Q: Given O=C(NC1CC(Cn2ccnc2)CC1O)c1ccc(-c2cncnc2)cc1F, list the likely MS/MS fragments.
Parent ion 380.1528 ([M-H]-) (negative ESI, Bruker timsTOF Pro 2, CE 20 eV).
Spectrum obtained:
171.0550(10) "C10H7N2O-"
173.0507(3) "C10H6FN2-"
206.0941(46) "C10H12N3O2-"
292.1102(13) "C17H14N3O2-"
360.1472(100) "C20H18N5O2-"
380.1540(85) "C20H19FN5O2-"
